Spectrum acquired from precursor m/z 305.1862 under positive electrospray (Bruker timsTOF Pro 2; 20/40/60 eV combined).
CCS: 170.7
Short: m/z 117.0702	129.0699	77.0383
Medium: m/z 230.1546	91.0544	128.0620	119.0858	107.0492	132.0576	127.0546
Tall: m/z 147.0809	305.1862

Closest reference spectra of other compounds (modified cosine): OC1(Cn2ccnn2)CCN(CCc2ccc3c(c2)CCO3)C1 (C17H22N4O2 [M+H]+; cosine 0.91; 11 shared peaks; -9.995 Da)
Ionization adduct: [M+H]+
From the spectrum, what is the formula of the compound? C17H24N2O3
Peak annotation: 230.1546 C15H20NO+, 147.0809 C10H11O+, 91.0544 C7H7+
Is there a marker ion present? 107.0492 = hydroxybenzyl; 91.0544 = benzyl/tropylium; 77.0383 = phenyl
Anyone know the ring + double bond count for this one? 7
Structure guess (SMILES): CC1(NCC(=O)O)CCN(CCc2ccc3c(c2)CCO3)C1
